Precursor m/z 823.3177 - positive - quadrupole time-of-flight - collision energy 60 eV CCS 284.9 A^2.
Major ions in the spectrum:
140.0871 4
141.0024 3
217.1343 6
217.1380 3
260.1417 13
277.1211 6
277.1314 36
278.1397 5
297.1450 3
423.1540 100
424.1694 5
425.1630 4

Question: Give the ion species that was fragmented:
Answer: [2M+Na]+
Question: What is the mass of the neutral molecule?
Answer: 400.1648
Question: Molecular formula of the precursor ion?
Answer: C44H40N12NaO4+
Question: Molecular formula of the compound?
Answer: C22H20N6O2
Question: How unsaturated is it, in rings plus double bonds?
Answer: 16
Question: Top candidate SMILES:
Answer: O=C(NC1CCCN(C(=O)c2cnc3[nH]nnc3c2)C1)c1ccc2ccccc2c1
Question: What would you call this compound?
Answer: N-(1-{3H-[1,2,3]triazolo[4,5-b]pyridine-6-carbonyl}piperidin-3-yl)naphthalene-2-carboxamide
